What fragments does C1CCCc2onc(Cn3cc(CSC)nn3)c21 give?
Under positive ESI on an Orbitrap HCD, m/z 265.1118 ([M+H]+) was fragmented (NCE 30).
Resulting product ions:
Abundant [> 30 %]: 62.018 [C2H6S+], 81.070, 154.086
Less abundant [5–30 %]: 61.010 [C2H5S+], 79.054, 108.080 [C7H10N+]
